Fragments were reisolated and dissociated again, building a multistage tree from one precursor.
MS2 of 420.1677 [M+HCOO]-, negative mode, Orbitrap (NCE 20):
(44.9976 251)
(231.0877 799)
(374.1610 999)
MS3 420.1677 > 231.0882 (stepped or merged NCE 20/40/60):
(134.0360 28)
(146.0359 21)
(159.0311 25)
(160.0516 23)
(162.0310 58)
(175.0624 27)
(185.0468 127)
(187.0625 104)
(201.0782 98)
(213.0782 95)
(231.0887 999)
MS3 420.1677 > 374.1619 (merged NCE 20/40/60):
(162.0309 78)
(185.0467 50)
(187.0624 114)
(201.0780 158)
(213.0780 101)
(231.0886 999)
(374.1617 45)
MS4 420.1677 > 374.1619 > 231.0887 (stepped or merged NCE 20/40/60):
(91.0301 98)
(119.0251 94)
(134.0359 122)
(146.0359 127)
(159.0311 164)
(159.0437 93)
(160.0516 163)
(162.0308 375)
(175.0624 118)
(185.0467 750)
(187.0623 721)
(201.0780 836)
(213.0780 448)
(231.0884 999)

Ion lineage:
C22H22N5O4- -(C11H11NO2)-> C11H11N4O2-
C22H22N5O4- -(CH2O2)-> C21H20N5O2- -(C10H9N)-> C11H11N4O2-
Chemical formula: C21H21N5O2
Enter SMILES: O=c1c2cnc(N3CCOCC3)nc2ccn1CCc1c[nH]c2ccccc12
